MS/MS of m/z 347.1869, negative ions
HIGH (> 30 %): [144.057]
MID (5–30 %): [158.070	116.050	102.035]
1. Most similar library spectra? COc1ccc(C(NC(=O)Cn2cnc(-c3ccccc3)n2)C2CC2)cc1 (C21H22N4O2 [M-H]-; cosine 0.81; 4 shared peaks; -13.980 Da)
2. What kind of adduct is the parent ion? [M-H]-
3. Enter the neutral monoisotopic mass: 348.1950
4. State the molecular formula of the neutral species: C21H24N4O
5. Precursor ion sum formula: C21H23N4O-
6. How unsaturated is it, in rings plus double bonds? 12
7. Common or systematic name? N-(2,2-dimethyl-1-phenylpropyl)-2-(3-phenyl-1H-1,2,4-triazol-1-yl)acetamide
8. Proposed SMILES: CC(C)(C)C(NC(=O)Cn1cnc(-c2ccccc2)n1)c1ccccc1
9. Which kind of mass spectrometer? Bruker timsTOF Pro 2
10. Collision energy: 40 eV
11. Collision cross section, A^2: 203.2
